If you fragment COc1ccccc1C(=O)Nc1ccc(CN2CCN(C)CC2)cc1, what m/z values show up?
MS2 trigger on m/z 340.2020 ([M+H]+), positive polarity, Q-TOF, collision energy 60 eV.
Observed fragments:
- +++ [>30%]: 135.045 [C8H7O2+]
- ++ [5-30%]: 77.039 [C6H5+]	92.027
- + [<5%]: 79.055 [C6H7+]	105.034 [C7H5O+]	120.021
